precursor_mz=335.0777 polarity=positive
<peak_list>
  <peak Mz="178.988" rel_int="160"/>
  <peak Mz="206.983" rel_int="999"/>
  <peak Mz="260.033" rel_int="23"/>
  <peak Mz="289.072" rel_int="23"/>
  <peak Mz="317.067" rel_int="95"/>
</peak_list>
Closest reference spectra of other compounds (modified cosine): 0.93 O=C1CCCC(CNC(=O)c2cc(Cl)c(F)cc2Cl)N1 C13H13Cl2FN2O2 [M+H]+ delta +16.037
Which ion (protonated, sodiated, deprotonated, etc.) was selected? [M+H]+
Mass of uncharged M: 334.0696
Neutral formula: C14H14ClF3N2O2
Formula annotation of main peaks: 317.067 C14H13ClF3N2O+; 206.983 C8H3ClF3O+; 178.988 C7H3ClF3+
Total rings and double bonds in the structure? 7
Which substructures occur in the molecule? amide, lactam, benzene ring, trifluoromethyl, aryl chloride
Proper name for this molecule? 4-chloro-N-{[(2R)-6-oxopiperidin-2-yl]methyl}-3-(trifluoromethyl)benzamide
Canonical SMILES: O=C1CCCC(CNC(=O)c2ccc(Cl)c(C(F)(F)F)c2)N1
Instrument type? Bruker timsTOF Pro 2
Which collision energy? 40 eV
Collision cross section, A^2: 177.5
